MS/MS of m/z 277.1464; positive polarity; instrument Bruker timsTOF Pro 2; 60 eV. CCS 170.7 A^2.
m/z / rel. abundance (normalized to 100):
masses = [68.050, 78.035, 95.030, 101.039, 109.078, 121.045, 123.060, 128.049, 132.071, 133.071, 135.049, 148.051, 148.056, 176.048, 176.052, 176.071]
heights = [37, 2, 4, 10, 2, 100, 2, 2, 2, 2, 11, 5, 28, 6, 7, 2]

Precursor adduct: [M+H]+. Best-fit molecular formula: C14H17FN4O. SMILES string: Cc1ccc(F)c2[nH]c(C(=O)N3CC(N)C(N)C3)cc12.
